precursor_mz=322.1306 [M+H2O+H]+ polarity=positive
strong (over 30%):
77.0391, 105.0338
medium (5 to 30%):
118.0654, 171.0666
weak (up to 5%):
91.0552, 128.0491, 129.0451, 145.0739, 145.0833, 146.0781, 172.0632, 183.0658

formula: C17H13N5O
fragments: 171.0666 C9H7N4+; 105.0338 C7H5O+; 77.0391 C6H5+
smiles: O=C(NCc1nc2c3ccccc3ncn2n1)c1ccccc1
name: N-({[1,2,4]triazolo[1,5-c]quinazolin-2-yl}methyl)benzamide
instrument: Bruker timsTOF Pro 2
collision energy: 40 eV
ccs: 177.8
